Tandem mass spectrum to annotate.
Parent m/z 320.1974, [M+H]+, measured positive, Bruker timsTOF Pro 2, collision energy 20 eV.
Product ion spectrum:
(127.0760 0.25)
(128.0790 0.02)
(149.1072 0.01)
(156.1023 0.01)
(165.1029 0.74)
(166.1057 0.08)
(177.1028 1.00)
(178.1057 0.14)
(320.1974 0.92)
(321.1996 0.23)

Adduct [M+H]+ -> M = 320.1974 - 1.0073 = 319.1901 Da
Searched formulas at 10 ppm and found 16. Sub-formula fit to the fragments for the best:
C17H25N3O3 +1.7 ppm, 81%
C15H30NO4P -3.5 ppm, 80%
C16H30ClNO3 -4.1 ppm, 80%
C15H22FN7 -6.1 ppm, 71%
Tied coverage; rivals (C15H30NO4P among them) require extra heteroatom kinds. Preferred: C17H25N3O3, +1.7 ppm, RDBE 7.
My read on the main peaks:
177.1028 C10H13N2O+, loss of C7H13NO2
165.1029 C9H13N2O+, loss of C8H13NO2
127.0760 C7H11O2+, loss of C10H15N3O
Here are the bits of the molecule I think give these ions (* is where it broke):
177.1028 *Cc1cccnc1N1CCOCC1
165.1029 *c1cccnc1N1CCOCC1
127.0760 *C(=O)CCC1CCCO1
All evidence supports C17H25N3O3 with the connectivity O=C(CCC1CCCO1)NCc1cccnc1N1CCOCC1.
